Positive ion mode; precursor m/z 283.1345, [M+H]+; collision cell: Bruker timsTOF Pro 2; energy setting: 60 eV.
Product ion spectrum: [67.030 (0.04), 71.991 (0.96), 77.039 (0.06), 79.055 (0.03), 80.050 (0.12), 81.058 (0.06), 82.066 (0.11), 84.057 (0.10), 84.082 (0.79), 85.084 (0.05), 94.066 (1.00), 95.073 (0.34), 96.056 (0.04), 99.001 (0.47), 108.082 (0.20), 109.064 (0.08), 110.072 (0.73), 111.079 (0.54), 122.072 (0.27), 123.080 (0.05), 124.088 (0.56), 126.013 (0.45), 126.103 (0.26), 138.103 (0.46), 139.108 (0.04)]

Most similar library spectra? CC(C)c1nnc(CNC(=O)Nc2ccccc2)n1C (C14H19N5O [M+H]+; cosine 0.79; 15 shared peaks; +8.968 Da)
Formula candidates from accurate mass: C11H18N6OS (+3.3 ppm), C10H20ClFN4O2 (+4.8 ppm), C16H20F2S (+6.5 ppm), C8H16F2N6O3 (+7.2 ppm), C10H22N2O5S (+8.1 ppm); 23 CHNOPSFCl formulas within 10 ppm
From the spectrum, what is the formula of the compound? C11H18N6OS
Can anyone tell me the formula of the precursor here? C11H19N6OS+
Main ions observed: 124.088 C6H10N3+, 110.072 C5H8N3+, 99.001 C3H3N2S+
Tentative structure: COCc1nsc(NCc2nnc(C(C)C)n2C)n1
